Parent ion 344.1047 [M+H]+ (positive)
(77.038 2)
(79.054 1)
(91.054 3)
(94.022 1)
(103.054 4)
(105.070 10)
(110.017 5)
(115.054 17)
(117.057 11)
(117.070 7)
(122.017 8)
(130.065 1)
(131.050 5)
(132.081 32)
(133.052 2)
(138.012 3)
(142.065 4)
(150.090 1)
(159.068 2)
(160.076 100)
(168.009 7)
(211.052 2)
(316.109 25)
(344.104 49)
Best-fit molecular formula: C17H14FN3O4
Peak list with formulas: 316.109 C16H15FN3O3+, 168.009 C7H3FNO3+, 160.076 C10H10NO+, 132.081 C9H10N+, 117.070 C9H9+, 117.057 C8H7N+, 115.054 C9H7+, 105.070 C8H9+
Neutral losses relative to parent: CO (carbon monoxide) to 316.109
Translate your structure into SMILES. CC(NC(=O)c1ccc([N+](=O)[O-])cc1F)c1ccc2c(c1)CC(=O)N2
Annotated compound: 2-fluoro-4-nitro-N-[1-(2-oxo-2,3-dihydro-1H-indol-5-yl)ethyl]benzamide
Which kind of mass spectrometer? Bruker timsTOF Pro 2
Energy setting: stepped 20/40/60 eV
CCS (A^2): 192.4
